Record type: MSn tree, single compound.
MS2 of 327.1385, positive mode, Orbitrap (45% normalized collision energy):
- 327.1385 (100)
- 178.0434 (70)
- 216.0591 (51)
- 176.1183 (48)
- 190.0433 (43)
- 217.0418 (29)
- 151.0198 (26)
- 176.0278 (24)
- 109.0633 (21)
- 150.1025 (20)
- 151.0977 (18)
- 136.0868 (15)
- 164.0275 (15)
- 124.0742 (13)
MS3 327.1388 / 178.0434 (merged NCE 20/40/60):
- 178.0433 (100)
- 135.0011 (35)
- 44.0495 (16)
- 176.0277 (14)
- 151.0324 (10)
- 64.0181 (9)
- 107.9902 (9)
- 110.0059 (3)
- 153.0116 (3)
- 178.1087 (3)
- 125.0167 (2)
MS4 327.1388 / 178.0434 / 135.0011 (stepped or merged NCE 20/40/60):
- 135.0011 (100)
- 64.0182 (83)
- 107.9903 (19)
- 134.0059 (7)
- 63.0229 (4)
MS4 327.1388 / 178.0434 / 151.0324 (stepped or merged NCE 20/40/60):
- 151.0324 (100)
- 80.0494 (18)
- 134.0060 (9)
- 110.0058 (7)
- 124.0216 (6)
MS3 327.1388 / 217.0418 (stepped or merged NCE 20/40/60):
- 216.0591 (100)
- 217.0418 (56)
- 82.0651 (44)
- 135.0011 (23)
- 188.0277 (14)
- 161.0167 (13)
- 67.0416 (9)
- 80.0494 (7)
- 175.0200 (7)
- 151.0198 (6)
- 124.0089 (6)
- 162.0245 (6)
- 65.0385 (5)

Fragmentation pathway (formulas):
C16H19N6S+, minus C8H11N3 gives C8H8N3S+, minus C2H5N gives C6H3N2S+
C16H19N6S+, minus C8H11N3 gives C8H8N3S+, minus CHN gives C7H7N2S+
ADDUCT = [M+H]+
FORMULA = C16H18N6S
SMILES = c1nc(N2CCC(c3nncn3C3CC3)CC2)c2ccsc2n1
